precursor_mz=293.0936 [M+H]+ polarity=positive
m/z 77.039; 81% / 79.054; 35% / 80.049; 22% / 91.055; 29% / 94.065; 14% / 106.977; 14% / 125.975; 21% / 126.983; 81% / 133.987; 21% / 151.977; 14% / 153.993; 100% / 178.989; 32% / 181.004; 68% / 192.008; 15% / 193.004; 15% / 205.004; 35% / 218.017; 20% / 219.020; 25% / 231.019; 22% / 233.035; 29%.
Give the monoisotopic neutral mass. 292.0857
Elemental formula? C12H15F3N2OS
rdbe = 5
Structure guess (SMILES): C1CCC(O)(C2CC2)CN1c1ncc(C(F)(F)F)s1
Which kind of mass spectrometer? Bruker timsTOF Pro 2
Which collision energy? 60 eV
Collision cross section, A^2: 158.7
